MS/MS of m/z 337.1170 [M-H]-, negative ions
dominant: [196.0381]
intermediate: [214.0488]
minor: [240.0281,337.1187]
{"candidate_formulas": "C8H19F4N6O2P (-0.1 ppm), C17H17F3N2O2 (+0.2 ppm), C11H19FN4O7 (+1.5 ppm), C9H21F3N4O4S (+2.1 ppm), C12H18ClF3N6 (+2.7 ppm); 35 CHNOPSFCl formulas within 5 ppm", "formula": "C17H17F3N2O2", "fragments": "196.0381 C10H5F3N-", "smiles": "O=C(NCC1CCCOC1)c1cnc2ccccc2c1C(F)(F)F", "instrument": "Orbitrap ID-X", "collision_energy": "NCE 20%"}
